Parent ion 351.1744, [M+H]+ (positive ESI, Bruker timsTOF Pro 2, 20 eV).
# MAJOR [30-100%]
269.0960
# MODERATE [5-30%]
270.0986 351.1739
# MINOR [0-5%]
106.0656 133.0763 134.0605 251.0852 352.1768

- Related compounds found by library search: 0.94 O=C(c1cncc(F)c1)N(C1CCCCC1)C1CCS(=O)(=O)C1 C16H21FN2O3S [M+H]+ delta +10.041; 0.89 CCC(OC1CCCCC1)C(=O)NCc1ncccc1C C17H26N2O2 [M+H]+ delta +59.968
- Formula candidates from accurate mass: C12H25F3N2O6 (+1.9 ppm), C18H26N2O3S (+2.0 ppm), C16H23FN6S (-5.1 ppm); 53 CHNOPSFCl formulas within 10 ppm
- Based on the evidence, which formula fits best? C18H26N2O3S
- Note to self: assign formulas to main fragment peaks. 269.0960 C12H17N2O3S+; 134.0605 C8H8NO+
- m/z 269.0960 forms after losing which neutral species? C6H10
- Candidate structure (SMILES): CCc1ccnc(C(=O)N(C2CCCCC2)C2CCS(=O)(=O)C2)c1
